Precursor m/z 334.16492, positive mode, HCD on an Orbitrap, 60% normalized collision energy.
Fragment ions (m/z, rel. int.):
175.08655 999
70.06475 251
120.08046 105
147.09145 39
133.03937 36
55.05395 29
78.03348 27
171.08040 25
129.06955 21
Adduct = [M+H]+
Neutral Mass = 333.1590
Precursor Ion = C19H20N5O+
Fragments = 175.08655 C10H11N2O+, 147.09145 C9H11N2+, 133.03937 C7H5N2O+, 70.06475 C4H8N+
Diagnostic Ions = 70.06475 = pyrrolinium (proline/pyrrolidine immonium)
Formula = C19H19N5O
Rdbe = 13
Groups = amide; benzene ring; pyridine; pyrrolidine; pyrazole
Smiles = O=C(Nc1cccc(-c2ccn[nH]2)c1)c1ccc(N2CCCC2)nc1
